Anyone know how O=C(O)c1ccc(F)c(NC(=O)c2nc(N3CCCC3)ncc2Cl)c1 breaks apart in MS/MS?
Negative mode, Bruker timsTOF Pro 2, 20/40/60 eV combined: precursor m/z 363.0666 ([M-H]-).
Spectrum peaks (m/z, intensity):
#Peak m/z|height|label
363.067|100|C16H13ClFN4O3-
283.101|62|C15H12FN4O-
319.078|27|C15H13ClFN4O-
263.094|18|C15H11N4O-
182.049|18|C8H9ClN3-
343.060|6|C16H12ClN4O3-
299.071|6|C15H12ClN4O-
299.095|5|C15H12FN4O2-
